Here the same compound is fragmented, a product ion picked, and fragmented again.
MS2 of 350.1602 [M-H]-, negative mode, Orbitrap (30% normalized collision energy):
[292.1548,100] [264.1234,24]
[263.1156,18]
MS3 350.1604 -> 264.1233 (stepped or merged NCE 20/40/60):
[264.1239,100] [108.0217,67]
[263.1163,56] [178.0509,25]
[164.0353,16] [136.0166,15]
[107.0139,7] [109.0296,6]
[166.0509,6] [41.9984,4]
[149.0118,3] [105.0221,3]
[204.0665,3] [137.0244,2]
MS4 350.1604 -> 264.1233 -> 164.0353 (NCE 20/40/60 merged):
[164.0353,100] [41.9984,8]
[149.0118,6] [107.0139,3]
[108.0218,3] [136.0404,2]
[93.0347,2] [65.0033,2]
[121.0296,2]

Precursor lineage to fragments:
C18H24NO6- -(C4H6O2)-> C14H18NO4-
Provide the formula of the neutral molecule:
C18H25NO6
Structure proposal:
CCOc1cc(C(=O)N(C)CC2CCCCO2)ccc1OCC(=O)O
